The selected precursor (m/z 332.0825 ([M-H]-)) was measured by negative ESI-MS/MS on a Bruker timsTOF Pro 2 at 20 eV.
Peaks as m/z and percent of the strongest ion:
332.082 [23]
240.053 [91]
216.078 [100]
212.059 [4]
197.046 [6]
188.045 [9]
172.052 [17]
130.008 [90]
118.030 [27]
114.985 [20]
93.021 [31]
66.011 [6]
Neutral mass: 333.0896
Formula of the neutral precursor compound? C14H15N5O3S
RDBE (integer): 10
Q: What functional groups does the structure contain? benzene ring
Resolved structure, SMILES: CCOc1ccc(-c2noc(Cn3cnnc3S(C)=O)n2)cc1
